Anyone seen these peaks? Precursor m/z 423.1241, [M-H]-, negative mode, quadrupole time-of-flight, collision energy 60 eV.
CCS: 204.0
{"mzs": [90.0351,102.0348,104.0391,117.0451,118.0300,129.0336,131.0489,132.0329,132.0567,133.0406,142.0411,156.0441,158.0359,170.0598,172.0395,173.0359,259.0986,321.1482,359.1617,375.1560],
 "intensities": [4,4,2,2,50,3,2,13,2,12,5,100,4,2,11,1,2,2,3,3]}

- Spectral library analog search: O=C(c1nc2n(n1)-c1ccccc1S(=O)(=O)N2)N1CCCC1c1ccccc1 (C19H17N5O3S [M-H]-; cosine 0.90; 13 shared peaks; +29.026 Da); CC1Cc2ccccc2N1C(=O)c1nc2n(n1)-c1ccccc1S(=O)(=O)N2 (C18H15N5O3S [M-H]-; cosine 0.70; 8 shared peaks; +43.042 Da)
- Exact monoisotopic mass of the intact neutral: 424.1318
- Which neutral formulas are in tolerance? C16H25FN2O8S (-0.4 ppm), C20H20N6O3S (-0.9 ppm), C12H19ClF6N8 (-2.7 ppm), C17H27ClFN2O5P (-3.9 ppm); 234 CHNOPSFCl formulas within 10 ppm
- Suggest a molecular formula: C20H20N6O3S
- Write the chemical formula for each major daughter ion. 142.0411 C8H4N3-, 132.0329 C5H2N5-, 102.0348 C7H4N-
- Candidate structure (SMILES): CN1CCN(C(=O)c2nc3n(n2)-c2ccccc2S(=O)(=O)N3)C(c2ccccc2)C1
